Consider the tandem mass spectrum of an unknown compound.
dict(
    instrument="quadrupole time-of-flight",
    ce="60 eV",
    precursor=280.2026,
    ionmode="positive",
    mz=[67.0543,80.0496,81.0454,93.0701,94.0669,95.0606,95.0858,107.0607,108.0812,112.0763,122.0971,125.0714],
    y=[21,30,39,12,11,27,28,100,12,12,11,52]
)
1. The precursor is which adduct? [M+H]+
2. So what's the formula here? C15H25N3O2
3. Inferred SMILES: OC1(CN2CCOC(Cn3cccn3)C2)CCCCC1
